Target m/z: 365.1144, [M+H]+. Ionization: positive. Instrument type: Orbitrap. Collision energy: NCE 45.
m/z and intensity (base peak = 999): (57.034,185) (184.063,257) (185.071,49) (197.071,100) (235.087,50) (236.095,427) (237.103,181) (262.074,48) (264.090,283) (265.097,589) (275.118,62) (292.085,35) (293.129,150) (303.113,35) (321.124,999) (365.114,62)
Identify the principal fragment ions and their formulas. 321.124 C19H17N2O3+, 265.097 C16H13N2O2+, 264.090 C16H12N2O2+, 236.095 C15H12N2O+, 57.034 C3H5O+
Note: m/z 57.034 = C3H5O+
Which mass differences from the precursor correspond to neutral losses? CO2 (carbon dioxide) to 321.124
Molecular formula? C20H16N2O5
Calculate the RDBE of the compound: 14
Likely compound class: Camptothecins
Groups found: lactone; phenol; alcohol; benzene ring; pyridine
Substance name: 10-Hydroxycamptothecin
Best-matching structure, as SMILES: CCC1(O)C(=O)OCc2c1cc1n(c2=O)Cc2cc3cc(O)ccc3nc2-1
The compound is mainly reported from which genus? Camptotheca
